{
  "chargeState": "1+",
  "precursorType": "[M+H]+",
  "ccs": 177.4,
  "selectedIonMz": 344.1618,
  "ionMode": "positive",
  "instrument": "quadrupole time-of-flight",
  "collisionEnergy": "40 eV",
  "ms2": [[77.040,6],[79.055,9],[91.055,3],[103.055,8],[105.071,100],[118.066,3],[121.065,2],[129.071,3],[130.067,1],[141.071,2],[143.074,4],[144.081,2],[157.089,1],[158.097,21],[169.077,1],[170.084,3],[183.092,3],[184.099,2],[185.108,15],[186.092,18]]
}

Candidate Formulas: C13H24F3N3O2S (+1.1 ppm), C18H21N3O4 (+3.8 ppm), C15H31ClFNS2 (-7.4 ppm); 50 CHNOPSFCl formulas within 10 ppm
Formula: C18H21N3O4
Precursor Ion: C18H22N3O4+
Smiles: COCc1cccc(CN2C(=O)CC(C(=O)O)C2c2cnn(C)c2)c1
